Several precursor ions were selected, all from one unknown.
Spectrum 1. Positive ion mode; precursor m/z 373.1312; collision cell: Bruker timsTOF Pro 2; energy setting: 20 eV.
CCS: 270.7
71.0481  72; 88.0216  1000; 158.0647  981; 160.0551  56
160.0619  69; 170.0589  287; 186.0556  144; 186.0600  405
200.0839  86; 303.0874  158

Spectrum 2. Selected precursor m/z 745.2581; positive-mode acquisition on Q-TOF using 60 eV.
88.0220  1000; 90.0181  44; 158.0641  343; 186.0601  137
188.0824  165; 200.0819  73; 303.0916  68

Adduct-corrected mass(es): 372.1239 from 373.1312 as [M+H]+, 372.1254 from 745.2581 as [2M+H]+.
1. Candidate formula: C18H20N4O3S
2. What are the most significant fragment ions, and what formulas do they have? from the [2M+H]+ precursor, 200.0819 C11H10N3O+; 188.0824 C10H10N3O+; 158.0641 C7H12NOS+; 88.0220 C3H6NS+
3. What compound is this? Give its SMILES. c1cnc(Oc2ccc(NC(=O)C3CSCN3C(=O)CCC)cc2)nc1
